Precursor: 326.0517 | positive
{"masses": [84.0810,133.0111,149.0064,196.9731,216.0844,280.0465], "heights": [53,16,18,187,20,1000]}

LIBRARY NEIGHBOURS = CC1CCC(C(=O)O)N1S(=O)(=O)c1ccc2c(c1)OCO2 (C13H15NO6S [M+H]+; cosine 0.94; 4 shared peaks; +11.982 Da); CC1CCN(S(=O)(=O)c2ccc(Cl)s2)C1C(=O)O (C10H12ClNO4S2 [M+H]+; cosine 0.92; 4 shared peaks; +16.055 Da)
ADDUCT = [M+H]+
FORMULA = C14H15NO4S2
FRAGMENTS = 280.0465 C13H14NO2S2+, 196.9731 C8H5O2S2+, 84.0810 C5H10N+
NEUTRAL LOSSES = CH2O2 (formic acid (or H2O + CO)) to 280.0465
SMILES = O=C(O)C1CCCCN1S(=O)(=O)c1csc2ccccc12
INSTRUMENT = Bruker timsTOF Pro 2
COLLISION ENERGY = 20 eV
CCS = 175.4
